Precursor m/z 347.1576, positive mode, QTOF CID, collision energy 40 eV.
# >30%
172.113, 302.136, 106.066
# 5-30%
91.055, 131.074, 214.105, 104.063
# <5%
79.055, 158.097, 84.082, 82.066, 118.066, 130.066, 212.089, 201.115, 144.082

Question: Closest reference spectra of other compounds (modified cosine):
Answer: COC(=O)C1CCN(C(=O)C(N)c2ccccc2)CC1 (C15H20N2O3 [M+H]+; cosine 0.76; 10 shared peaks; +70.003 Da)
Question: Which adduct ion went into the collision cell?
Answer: [M+H]+
Question: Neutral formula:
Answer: C19H20F2N2O2
Question: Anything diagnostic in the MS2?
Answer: 84.082 = tetrahydropyridinium (piperidine type)
Question: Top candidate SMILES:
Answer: NC(C(=O)N1CCC(Oc2ccc(F)cc2F)CC1)c1ccccc1
